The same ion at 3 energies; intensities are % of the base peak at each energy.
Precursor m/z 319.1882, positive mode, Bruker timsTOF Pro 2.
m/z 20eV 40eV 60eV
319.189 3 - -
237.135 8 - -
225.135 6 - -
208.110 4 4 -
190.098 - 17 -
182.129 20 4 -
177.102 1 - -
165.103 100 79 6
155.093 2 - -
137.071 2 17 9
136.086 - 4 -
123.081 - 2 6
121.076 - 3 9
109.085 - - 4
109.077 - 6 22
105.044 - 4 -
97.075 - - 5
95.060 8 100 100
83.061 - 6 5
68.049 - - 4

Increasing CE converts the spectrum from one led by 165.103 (C9H13N2O+) to one led by 95.060 (C5H7N2+).
1. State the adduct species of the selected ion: [M+H]+
2. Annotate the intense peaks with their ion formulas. 190.098 C10H12N3O+, 182.129 C9H16N3O+, 165.103 C9H13N2O+, 137.071 C7H9N2O+, 109.077 C6H9N2+, 95.060 C5H7N2+
3. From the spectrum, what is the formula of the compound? C15H22N6O2
4. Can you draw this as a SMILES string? Cc1n[nH]cc1CNC(=O)NC1CCCOC1c1cnn(C)c1
